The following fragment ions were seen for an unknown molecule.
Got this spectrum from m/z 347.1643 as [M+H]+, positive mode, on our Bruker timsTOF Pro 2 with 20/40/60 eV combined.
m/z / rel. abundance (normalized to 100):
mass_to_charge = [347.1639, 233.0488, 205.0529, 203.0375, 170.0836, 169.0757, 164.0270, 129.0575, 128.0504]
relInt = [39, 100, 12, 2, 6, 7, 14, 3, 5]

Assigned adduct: [M+H]+. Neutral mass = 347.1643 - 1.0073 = 346.1570 Da.
Mass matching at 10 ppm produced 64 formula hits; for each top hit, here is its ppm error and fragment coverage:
C18H23ClN4O +2.8 ppm, 100%
C17H23N4O2P +3.4 ppm, 100%
C16H19FN6O2 +4.8 ppm, 100%
Fragment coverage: C18H23ClN4O equals C17H23N4O2P. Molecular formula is C18H23ClN4O (+2.8 ppm, RDBE 9).
Reading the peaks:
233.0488 C12H10ClN2O+, loss of C6H14N2
205.0529 C11H10ClN2+, loss of C7H14N2O
170.0836 C11H10N2+, loss of C7H14ClN2O
169.0757 C11H9N2+, loss of C7H15ClN2O
129.0575 C9H7N+, loss of C9H17ClN3O
128.0504 C9H6N+, loss of C9H18ClN3O
Which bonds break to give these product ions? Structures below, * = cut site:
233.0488 *C(=O)c1ccc(-n2nc(C)c(Cl)c2C)cc1
205.0529 *c1ccc(-n2nc(C)c(Cl)c2C)cc1
170.0836 *c1ccc(-n2nc(C)c(*)c2C)cc1
169.0757 *c1ccc(-n2nc(C)c(*)c2C)cc1
Spectrum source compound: CNCC1CCN(C(=O)c2ccc(-n3nc(C)c(Cl)c3C)cc2)C1, C18H23ClN4O.
